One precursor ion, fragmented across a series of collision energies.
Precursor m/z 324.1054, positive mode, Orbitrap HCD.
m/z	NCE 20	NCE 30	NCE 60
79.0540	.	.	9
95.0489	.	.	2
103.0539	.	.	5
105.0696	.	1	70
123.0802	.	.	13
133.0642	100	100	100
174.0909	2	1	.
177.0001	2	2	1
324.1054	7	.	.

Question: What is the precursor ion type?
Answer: [M+H-H2O]+
Question: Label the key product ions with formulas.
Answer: 133.0642 C9H9O+, 105.0696 C8H9+
Question: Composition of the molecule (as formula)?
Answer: C19H19NO3S
Question: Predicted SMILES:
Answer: Cc1ccc(C(=O)NCC(O)c2cc(-c3ccco3)cs2)c(C)c1
